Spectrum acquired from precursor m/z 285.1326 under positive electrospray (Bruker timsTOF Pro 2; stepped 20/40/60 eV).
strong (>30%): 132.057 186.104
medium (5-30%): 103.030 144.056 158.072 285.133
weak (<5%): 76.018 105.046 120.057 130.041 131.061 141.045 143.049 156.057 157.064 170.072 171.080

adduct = [M+H]+
formula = C13H15F3N4
fragments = 186.104 C11H12N3+; 158.072 C9H8N3+; 144.056 C8H6N3+; 132.057 C7H6N3+; 131.061 C8H7N2+; 130.041 C7H4N3+; 103.030 C6H3N2+
groups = secondary amine, nitrile, pyridine, piperidine, trifluoromethyl
smiles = N#Cc1ccc(N2CCCC(NCC(F)(F)F)C2)nc1
